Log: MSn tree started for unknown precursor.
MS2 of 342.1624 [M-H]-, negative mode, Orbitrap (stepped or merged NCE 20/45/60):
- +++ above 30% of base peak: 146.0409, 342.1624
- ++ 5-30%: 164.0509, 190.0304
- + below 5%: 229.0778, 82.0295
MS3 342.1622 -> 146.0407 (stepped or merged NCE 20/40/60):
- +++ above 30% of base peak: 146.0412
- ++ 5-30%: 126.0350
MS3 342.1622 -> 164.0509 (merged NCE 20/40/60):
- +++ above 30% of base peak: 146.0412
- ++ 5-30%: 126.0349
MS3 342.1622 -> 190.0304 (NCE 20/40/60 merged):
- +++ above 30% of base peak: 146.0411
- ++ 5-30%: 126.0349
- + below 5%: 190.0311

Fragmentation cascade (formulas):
C19H21FN3O2- -(C10H16N2O2)-> C9H5FN-
1. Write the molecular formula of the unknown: C19H22FN3O2
2. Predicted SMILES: O=C(NCC1CCN1C1CCOCC1)c1cc(F)c2ncccc2c1
